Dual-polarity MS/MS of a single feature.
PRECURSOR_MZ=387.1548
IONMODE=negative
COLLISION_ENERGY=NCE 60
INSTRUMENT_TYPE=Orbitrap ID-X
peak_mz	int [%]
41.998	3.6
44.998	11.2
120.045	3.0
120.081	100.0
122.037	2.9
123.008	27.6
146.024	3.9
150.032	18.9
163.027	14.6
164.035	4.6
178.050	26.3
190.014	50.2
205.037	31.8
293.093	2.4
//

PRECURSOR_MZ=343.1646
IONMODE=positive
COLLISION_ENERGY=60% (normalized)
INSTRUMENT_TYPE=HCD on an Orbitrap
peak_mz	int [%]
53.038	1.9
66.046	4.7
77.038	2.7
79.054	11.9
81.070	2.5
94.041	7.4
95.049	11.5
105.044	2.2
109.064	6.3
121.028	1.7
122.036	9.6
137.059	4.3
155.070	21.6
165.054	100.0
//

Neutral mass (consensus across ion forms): 342.1566 from 387.1548 as [M+HCOO]-; 342.1573 from 343.1646 as [M+H]+
What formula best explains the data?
C19H22N2O4
Which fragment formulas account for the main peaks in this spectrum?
from the [M+H]+ precursor, 165.054 C9H9O3+; 122.036 C7H6O2+; 95.049 C6H7O+; 94.041 C6H6O+; 79.054 C6H7+
Putative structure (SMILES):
COc1ccc(C(=O)NCC(=O)Nc2cc(C)cc(C)c2)cc1OC
